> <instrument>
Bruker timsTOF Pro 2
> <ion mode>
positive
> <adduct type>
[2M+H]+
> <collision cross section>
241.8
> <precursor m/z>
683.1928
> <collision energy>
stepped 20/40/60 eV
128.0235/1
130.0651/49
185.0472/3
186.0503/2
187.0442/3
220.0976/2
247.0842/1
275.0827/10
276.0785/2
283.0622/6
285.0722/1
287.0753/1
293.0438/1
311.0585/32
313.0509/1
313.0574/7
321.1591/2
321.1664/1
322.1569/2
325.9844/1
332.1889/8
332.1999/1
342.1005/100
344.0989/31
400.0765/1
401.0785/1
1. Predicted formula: C18H16ClN3O2
2. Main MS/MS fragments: 342.1005 C18H17ClN3O2+, 311.0585 C17H12ClN2O2+, 130.0651 C9H8N+
3. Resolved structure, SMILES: CNC(=O)c1ccc(Cl)c(NC(=O)Cc2c[nH]c3ccccc23)c1
